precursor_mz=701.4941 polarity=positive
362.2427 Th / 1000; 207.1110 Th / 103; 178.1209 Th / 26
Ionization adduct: [2M+Na]+
Candidate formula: C18H33N3O3
Precursor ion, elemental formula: C36H66N6NaO6+
Major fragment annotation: 207.1110 C9H16N2NaO2+
Unsaturation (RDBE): 4
Predicted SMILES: C(CCC(=O)N(CC)CC)NC(=O)N1CCCC2(CCCCO2)C1
So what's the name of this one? N,N-diethyl-4-({1-oxa-8-azaspiro[5.5]undecane-8-carbonyl}amino)butanamide
Instrument: Bruker timsTOF Pro 2
Energy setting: 60 eV
Collision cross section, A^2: 268.3
